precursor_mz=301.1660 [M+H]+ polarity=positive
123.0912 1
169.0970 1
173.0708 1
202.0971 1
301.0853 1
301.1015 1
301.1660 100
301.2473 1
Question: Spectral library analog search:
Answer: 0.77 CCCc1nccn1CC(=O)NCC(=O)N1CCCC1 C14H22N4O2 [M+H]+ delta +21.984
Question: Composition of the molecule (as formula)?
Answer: C16H20N4O2
Question: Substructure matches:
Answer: amide, lactam, benzene ring, piperazine, imidazole
Question: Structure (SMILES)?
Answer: Cc1nc2ccccc2n1CC(=O)N1CC(=O)NCC1(C)C
Question: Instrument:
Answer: Orbitrap ID-X
Question: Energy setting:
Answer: NCE 20
